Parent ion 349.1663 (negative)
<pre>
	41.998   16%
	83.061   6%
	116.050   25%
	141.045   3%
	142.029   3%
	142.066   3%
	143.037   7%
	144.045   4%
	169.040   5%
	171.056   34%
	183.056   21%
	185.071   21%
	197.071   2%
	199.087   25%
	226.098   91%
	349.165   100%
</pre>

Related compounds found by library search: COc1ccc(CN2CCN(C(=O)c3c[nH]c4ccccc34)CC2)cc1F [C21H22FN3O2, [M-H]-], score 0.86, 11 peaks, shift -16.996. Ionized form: [M-H]-. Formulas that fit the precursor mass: C19H26O6 (+1.8 ppm), C20H22N4O2 (-2.0 ppm), C11H24FN8O2P (-2.3 ppm); 25 CHNOPSFCl formulas within 5 ppm. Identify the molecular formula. C20H22N4O2. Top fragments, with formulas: 226.098 C13H12N3O-; 171.056 C10H7N2O-; 116.050 C8H6N-. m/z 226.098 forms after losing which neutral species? C7H9NO. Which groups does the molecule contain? amide; methoxy; tertiary amine; benzene ring; pyridine; indole; piperazine. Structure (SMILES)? C(c1ccc(OC)nc1)N1CCN(C(=O)c2c[nH]c3ccccc23)CC1. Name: 3-{4-[(6-METHOXYPYRIDIN-3-YL)METHYL]PIPERAZINE-1-CARBONYL}-1H-INDOLE. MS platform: Orbitrap ID-X, MSn scans merged into one pseudo-MS2. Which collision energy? merged NCE 20/40/60.
